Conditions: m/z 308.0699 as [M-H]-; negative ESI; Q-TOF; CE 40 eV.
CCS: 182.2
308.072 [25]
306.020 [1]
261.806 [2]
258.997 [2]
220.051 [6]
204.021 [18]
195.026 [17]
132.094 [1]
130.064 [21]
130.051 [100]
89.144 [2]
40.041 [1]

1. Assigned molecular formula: C15H16ClNO4
2. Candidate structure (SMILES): N1(C(=O)C2CC2c2ccccc2Cl)CCOC(C(=O)O)C1
3. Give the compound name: 4-[2-(2-chlorophenyl)cyclopropanecarbonyl]morpholine-2-carboxylic acid
